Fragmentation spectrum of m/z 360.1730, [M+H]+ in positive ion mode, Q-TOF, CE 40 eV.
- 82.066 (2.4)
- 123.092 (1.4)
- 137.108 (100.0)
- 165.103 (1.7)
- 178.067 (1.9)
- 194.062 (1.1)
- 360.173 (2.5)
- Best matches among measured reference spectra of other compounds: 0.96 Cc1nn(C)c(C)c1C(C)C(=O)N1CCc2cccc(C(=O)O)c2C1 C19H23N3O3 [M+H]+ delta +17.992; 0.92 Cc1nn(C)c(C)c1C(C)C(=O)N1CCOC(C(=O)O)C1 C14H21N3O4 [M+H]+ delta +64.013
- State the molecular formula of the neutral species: C19H22FN3O3
- Which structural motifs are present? carboxylic acid; amide; benzene ring; pyrazole; aryl fluoride
- SMILES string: Cc1nn(C)c(C)c1C(C)C(=O)N1CCc2c(F)ccc(C(=O)O)c2C1
